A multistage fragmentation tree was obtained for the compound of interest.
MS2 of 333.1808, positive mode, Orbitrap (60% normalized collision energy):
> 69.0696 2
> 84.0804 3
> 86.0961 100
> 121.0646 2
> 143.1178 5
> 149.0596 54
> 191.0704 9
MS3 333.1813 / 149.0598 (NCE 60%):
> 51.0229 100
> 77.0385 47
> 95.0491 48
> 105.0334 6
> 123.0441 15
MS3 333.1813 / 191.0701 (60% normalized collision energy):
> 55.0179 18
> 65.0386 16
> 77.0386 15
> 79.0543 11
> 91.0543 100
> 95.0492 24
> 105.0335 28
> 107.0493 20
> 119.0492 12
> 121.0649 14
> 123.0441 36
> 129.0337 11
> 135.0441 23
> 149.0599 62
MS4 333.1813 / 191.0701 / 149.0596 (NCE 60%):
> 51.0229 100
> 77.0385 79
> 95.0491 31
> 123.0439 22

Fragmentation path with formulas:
C18H25N2O4+, minus C9H16N2O2 gives C9H9O2+
C18H25N2O4+, minus C7H14N2O gives C11H11O3+, minus C2H2O gives C9H9O2+
Adduct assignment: [M+H]+
Give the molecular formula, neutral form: C18H24N2O4
Structure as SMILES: O=C(CCc1ccc2c(c1)OCCO2)NCC(=O)N1CCCCC1
